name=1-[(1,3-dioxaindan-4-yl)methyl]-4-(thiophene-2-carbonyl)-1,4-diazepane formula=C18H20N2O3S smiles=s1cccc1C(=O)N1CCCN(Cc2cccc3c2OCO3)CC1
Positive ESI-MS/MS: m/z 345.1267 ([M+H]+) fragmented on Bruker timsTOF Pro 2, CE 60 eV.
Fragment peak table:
strong (>30%): 77.0387 135.0446
medium (5-30%): 79.0543 105.0338 110.9903
